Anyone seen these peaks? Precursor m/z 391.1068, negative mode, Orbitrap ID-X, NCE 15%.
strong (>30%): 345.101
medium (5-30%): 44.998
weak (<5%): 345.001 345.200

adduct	[M+HCOO]-
candidate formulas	C18H19ClN2O3 (+0.5 ppm), C12H20F2O9 (+3.1 ppm), C15H26Cl2F2S (-4.2 ppm), C12H19F4N2O3P (+4.8 ppm); 44 CHNOPSFCl formulas within 5 ppm
formula	C18H19ClN2O3
smiles	N(CCc1ccc(Cl)cc1)C(=O)c1ccnc(OC2CCOC2)c1
name	N-[2-(4-chlorophenyl)ethyl]-2-(oxolan-3-yloxy)pyridine-4-carboxamide
